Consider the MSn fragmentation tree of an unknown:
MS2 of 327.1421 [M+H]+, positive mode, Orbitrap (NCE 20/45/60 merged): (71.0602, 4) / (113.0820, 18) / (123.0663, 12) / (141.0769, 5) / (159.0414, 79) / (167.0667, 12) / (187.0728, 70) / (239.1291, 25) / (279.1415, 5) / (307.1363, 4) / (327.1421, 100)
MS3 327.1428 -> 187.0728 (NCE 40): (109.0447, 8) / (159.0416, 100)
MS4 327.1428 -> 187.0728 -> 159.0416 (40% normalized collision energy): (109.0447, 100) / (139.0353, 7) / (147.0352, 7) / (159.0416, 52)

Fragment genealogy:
C15H18F3N4O+ -(C5H8N4O)-> C10H10F3+ -(C2H4)-> C8H6F3+
What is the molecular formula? C15H17F3N4O. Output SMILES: c1(NC(=O)C(C)(C)c2cccc(C(F)(F)F)c2)nc(C)n(C)n1.
